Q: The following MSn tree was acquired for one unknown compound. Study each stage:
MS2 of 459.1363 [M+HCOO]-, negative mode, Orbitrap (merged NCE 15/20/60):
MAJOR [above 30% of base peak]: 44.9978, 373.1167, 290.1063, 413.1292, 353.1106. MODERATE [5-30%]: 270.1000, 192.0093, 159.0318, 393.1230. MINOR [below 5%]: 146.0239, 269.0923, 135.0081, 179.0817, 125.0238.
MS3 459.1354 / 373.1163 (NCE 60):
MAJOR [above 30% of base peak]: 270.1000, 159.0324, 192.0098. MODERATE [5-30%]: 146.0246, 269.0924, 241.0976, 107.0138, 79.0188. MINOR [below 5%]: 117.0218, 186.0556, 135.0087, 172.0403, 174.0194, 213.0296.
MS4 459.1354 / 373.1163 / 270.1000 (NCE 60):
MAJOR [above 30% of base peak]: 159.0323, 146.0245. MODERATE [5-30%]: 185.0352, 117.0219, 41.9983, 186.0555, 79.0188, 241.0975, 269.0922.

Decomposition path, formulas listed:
C18H21F6N2O5-, minus CH4F2O2 gives C17H17F4N2O3-
{"formula": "C17H20F6N2O3", "class": "Benzoic acids and derivatives", "name": "flecainide", "smiles": "O(CC(F)(F)F)c1ccc(OCC(F)(F)F)c(C(=O)NCC2CCCCN2)c1"}
